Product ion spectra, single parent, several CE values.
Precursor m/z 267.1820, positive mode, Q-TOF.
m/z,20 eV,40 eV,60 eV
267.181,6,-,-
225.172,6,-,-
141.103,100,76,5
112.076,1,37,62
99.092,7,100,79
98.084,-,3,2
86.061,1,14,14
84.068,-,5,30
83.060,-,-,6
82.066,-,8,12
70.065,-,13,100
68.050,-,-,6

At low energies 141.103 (C7H13N2O+) dominates the spectrum; 70.065 (C4H8N+) does so at high energies.
Ion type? [M+H]+
Which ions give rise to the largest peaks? 141.103 C7H13N2O+; 112.076 C6H10NO+; 99.092 C5H11N2+; 86.061 C4H8NO+; 84.068 C4H8N2+; 82.066 C5H8N+; 70.065 C4H8N+
What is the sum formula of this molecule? C13H22N4O2
Proposed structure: CC(=O)N1CCN(Cc2nnc(C(C)(C)C)o2)CC1
Identify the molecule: 1-{4-[(5-tert-butyl-1,3,4-oxadiazol-2-yl)methyl]piperazin-1-yl}ethan-1-one
